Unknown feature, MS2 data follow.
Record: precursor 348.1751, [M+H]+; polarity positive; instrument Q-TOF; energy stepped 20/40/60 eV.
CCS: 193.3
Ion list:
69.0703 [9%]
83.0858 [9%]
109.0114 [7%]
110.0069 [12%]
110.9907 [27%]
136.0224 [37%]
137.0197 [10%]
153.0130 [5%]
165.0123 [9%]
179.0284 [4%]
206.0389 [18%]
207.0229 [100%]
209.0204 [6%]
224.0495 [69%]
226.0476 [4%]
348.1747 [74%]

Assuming [M+H]+, what neutral mass results? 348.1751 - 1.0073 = 347.1678 Da.
Accurate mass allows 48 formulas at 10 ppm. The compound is C18H25N3O2S (+3.1 ppm, 8 rings plus double bonds).
Major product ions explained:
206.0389 C9H8N3OS+, loss of C9H18O
165.0123 C7H5N2OS+, loss of C11H21NO
153.0130 C6H5N2OS+, loss of C12H21NO
83.0858 C6H11+, loss of C12H15N3O2S
69.0703 C5H9+, loss of C13H17N3O2S
Here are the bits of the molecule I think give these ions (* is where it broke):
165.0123 *Cc1nnc(-c2ccsc2)o1
153.0130 *c1nnc(-c2ccsc2)o1
83.0858 *C1CCCCC1
69.0703 *CCCCC*
What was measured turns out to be CCC(NC(=O)CCc1nnc(-c2ccsc2)o1)C1CCCCC1, i.e. C18H25N3O2S.
Other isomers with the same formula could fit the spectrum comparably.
